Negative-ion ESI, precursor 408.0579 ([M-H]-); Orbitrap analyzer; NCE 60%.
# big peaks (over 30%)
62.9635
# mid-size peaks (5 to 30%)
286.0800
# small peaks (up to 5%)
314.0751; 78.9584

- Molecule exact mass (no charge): 409.0651
- What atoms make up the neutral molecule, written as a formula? C14H15F3N3O6P
- Which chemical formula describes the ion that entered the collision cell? C14H14F3N3O6P-
- Major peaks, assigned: 286.0800 C12H11F3N3O2-, 78.9584 O3P-, 62.9635 O2P-
- Chemical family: Benzodiazines
- Assigned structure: O=c1[nH]c2cc(C(F)(F)F)c(N3CCOCC3)cc2n(CP(=O)(O)O)c1=O
- Best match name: Fanapanel
